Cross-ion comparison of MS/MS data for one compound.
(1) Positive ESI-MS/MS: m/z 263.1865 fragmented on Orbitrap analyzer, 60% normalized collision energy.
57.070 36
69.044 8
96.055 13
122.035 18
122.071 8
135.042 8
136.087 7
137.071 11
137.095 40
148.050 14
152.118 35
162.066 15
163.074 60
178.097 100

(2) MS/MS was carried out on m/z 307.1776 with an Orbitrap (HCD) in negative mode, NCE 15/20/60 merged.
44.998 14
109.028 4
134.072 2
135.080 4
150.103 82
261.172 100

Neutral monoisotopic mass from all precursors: 262.1792 from 263.1865 as [M+H]+; 262.1794 from 307.1776 as [M+HCOO]-.
FORMULA	C14H22N4O
FRAGMENTS	from the [M+H]+ precursor, 178.097 C9H12N3O+; 163.074 C8H9N3O+; 152.118 C8H14N3+; 137.095 C7H11N3+; 57.070 C4H9+
SMILES	CC1CC(NC(=O)Nc2cnc(C(C)(C)C)nc2)C1
